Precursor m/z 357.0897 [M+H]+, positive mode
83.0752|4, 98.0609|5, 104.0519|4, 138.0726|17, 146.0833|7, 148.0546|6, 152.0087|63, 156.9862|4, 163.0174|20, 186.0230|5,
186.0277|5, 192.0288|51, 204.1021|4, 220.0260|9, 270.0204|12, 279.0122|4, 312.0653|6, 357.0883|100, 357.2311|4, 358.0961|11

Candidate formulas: C10H20N4O6S2 (0.0 ppm), C13H16F4N2O3S (+1.8 ppm), C14H19ClF2O6 (-3.9 ppm), C14H15F2N4O3P (-7.2 ppm), C17H16F3O3P (+9.9 ppm); 130 CHNOPSFCl formulas within 10 ppm. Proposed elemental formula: C13H16F4N2O3S. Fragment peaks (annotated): 312.0653 C12H14F4NO2S+, 270.0204 C9H8F4NO2S+, 163.0174 C4H7N2O3S+. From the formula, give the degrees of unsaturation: 5. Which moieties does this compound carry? amide; sulfonamide; benzene ring; trifluoromethyl; aryl fluoride. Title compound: 2-[N-butyl-4-fluoro-3-(trifluoromethyl)benzenesulfonamido]acetamide. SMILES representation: CCCCN(CC(N)=O)S(=O)(=O)c1ccc(F)c(C(F)(F)F)c1. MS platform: Bruker timsTOF Pro 2. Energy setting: stepped 20/40/60 eV. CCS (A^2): 183.0.
